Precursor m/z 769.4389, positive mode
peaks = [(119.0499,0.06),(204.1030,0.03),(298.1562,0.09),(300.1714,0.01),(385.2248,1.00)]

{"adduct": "[2M+H]+", "formula": "C21H28N4O3", "fragments": "385.2248 C21H29N4O3+; 298.1562 C17H20N3O2+; 119.0499 C8H7O+", "smiles": "Cn1cc(C2CN(C(=O)c3cccc(CN4CCOCC4)c3)CC2CO)cn1", "instrument": "Bruker timsTOF Pro 2", "collision_energy": "stepped 20/40/60 eV", "ccs": "275.9"}
